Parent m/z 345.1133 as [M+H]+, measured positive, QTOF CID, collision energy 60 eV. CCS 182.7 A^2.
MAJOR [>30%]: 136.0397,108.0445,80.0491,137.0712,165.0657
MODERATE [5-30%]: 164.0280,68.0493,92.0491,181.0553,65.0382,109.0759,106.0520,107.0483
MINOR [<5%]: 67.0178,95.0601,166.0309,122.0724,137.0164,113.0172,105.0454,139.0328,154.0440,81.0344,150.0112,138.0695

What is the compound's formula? C15H16N6O2S. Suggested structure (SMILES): Cc1nn(C)c(=O)c(C(=O)Nc2nc(-c3cnn(C)c3)cs2)c1C.
